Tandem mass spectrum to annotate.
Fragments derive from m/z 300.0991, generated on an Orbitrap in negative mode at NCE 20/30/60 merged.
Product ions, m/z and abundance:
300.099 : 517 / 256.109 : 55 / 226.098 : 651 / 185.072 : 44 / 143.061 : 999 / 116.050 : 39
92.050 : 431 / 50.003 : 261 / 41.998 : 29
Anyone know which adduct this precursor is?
[M-H]-
Calculate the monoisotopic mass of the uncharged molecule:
301.1063
Which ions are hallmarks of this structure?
41.998 = cyanate
Which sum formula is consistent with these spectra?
C15H15N3O4
Elucidated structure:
C(=O)(O)C1(NC(=O)c2ccn(-c3ccccc3)n2)CCOC1
